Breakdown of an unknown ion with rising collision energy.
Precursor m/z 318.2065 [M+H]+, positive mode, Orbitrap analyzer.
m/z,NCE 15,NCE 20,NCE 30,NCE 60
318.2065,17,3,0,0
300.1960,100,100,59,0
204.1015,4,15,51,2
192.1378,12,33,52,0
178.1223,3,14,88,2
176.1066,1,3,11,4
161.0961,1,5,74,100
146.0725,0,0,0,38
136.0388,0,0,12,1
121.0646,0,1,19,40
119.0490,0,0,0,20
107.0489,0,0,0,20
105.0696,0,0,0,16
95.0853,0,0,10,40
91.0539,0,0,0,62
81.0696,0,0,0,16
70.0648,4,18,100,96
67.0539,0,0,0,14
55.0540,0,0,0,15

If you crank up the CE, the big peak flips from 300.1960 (C19H26NO2+) to 161.0961 (C11H13O+).
Formula: C19H27NO3
Smiles: COc1ccccc1C1CCCN1C(=O)CC1(O)CCCCC1
